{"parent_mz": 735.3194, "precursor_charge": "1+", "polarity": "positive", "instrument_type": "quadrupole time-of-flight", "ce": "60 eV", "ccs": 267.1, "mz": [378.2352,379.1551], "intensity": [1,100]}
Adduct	[2M+Na]+
Neutral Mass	356.1649
Formula	C19H21FN4O2
